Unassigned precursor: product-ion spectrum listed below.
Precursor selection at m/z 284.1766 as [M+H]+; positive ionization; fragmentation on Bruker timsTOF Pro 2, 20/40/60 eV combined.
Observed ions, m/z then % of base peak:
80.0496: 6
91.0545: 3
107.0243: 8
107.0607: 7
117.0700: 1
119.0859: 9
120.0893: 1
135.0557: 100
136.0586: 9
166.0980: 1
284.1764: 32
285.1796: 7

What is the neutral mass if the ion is [M+H]+? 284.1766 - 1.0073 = 283.1693 Da.
10 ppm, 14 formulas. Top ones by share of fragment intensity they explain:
C14H22FN3O2 -1.0 ppm, 89%
C17H21N3O +3.0 ppm, 89%
C14H25N3OS -8.9 ppm, 89%
Coverage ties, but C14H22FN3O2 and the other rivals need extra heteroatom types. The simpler C17H21N3O is right (+3.0 ppm; RDBE 9).
The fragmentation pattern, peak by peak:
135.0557 C7H7N2O+, loss of C10H15N
119.0859 C9H11+, loss of C8H11N3O
107.0607 C6H7N2+, loss of C11H15NO
107.0243 C5H3N2O+, loss of C12H19N
Fragmentation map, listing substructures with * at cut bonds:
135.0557 *C(=O)c1cn2c(n1)CCC2
119.0859 *CCc1ccccc1C
107.0607 *c1cn2c(n1)CCC2
The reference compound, Cc1ccccc1CCN(C)C(=O)c1cn2c(n1)CCC2, has the formula C17H21N3O.
